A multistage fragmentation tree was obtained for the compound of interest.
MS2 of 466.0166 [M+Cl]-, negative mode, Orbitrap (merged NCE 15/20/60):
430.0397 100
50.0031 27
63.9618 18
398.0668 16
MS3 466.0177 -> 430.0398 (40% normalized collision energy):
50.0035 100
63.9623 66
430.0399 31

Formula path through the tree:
C17H19Cl3N3O4S- -(ClH)-> C17H18Cl2N3O4S-
FORMULA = C17H19Cl2N3O4S
SMILES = O=c1c(Cl)c(Cl)cnn1-c1ccc(S(=O)(=O)NC2CCC(CO)CC2)cc1
